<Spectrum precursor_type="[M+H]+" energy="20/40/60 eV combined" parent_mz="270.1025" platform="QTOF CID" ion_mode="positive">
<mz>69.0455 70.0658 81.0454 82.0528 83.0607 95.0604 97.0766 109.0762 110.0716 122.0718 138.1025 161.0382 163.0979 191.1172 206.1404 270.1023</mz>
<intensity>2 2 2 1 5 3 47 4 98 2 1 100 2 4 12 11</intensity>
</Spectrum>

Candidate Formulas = C10H21ClNO3P (+1.7 ppm), C10H15N5O2S (+2.1 ppm), C15H12FN3O (-4.5 ppm), C7H14ClF2N7 (-5.6 ppm), C12H16ClN3O2 (+7.9 ppm); 19 CHNOPSFCl formulas within 10 ppm
Formula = C10H15N5O2S
Rdbe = 6
Groups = sulfonamide, pyrazole
Name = N,1,4-trimethyl-N-(1-methyl-1H-pyrazol-4-yl)-1H-pyrazole-5-sulfonamide
Smiles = Cc1cnn(C)c1S(=O)(=O)N(C)c1cnn(C)c1
